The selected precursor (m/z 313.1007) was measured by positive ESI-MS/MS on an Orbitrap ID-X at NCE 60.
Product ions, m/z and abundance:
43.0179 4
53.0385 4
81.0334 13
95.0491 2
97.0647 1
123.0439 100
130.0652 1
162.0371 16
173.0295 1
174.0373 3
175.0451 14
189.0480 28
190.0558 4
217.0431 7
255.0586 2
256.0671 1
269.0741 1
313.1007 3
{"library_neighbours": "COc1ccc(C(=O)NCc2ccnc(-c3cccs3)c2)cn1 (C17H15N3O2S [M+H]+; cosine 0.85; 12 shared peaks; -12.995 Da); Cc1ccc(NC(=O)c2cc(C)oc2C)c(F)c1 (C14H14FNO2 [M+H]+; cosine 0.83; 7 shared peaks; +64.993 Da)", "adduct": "[M+H]+", "neutral_mass": "312.0932", "formula": "C17H16N2O2S", "fragments": "217.0431 C11H9N2OS+; 189.0480 C10H9N2S+; 175.0451 C10H9NS+; 162.0371 C9H8NS+; 123.0439 C7H7O2+; 81.0334 C5H5O+; 53.0385 C4H5+; 43.0179 C2H3O+", "rdbe": "11", "groups": "amide; pyridine; furan; thiophene", "smiles": "Cc1cc(C(=O)NCc2ccnc(-c3ccsc3)c2)c(C)o1"}
